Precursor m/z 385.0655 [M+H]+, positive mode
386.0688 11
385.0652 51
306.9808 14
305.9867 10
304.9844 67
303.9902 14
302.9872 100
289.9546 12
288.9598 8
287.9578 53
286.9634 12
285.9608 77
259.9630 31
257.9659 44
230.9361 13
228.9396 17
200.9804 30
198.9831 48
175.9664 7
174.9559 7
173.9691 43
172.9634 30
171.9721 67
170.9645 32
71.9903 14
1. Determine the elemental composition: C16H18Cl2N4OS
2. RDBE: 9
3. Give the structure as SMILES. NC(=O)CSc1nnc(-c2ccc(Cl)cc2Cl)n1C1CCCCC1
4. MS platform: Bruker timsTOF Pro 2
5. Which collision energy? stepped 20/40/60 eV
6. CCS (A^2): 186.6
